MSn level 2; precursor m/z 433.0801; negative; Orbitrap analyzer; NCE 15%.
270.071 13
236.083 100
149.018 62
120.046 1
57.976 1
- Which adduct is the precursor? [M-H]-
- Exact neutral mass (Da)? 434.0871
- Formula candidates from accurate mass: C22H18N4O2S2 (+0.6 ppm), C14H14N10O5S (+1.0 ppm), C12H19N8O6PS (-2.8 ppm), C16H20ClF5N2O2S (+4.5 ppm), C21H20ClF5S (-4.8 ppm); 159 CHNOPSFCl formulas within 5 ppm
- Neutral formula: C22H18N4O2S2
- Deduced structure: O=C(NC(=S)Nc1ccccc1NC(=S)NC(=O)c1ccccc1)c1ccccc1
